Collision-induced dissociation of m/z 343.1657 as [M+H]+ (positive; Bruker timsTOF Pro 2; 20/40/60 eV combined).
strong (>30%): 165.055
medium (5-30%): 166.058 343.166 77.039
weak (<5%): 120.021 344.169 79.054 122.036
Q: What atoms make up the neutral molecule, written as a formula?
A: C19H22N2O4
Q: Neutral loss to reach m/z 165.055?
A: C10H14N2O
Q: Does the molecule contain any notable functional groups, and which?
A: methoxy, secondary amine, benzene ring, pyridine
Q: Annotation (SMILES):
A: C(NC1CCCOC1c1ccncc1)c1cc(OC)c2c(c1)OCO2
